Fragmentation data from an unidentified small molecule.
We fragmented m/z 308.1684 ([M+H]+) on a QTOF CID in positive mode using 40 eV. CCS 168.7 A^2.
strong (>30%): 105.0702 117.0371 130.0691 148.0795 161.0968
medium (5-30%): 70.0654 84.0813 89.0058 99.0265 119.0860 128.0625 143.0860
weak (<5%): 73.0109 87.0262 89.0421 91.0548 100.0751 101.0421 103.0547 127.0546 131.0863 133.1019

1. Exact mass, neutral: 307.1606
2. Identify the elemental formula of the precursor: C17H26NO2S+
3. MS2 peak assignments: 148.0795 C6H14NOS+, 130.0691 C6H12NS+, 105.0702 C8H9+
4. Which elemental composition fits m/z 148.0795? C6H14NOS+
5. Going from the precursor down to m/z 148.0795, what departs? C11H12O
6. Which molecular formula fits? C17H25NO2S
7. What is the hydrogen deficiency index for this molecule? 6
8. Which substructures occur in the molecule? amide; benzene ring
9. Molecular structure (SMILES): C1CC(N(C)C(=O)CCCc2ccc(C)cc2)CCS1=O
10. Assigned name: N-methyl-4-(4-methylphenyl)-N-(1-oxo-1lambda4-thian-4-yl)butanamide
